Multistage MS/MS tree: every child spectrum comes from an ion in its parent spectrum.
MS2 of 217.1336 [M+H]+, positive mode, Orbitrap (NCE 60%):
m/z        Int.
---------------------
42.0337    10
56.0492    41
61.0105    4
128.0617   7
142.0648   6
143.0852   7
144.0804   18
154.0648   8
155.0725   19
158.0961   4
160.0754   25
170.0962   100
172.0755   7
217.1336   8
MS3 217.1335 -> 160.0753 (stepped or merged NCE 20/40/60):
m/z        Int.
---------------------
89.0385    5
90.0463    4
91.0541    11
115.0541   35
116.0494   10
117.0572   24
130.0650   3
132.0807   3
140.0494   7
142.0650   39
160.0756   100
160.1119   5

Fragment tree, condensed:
C13H17N2O+ -(C3H7N)-> C10H10NO+
FORMULA: C13H16N2O
SMILES: Cc1ccc2c(c1)NC(=O)C21CCNCC1
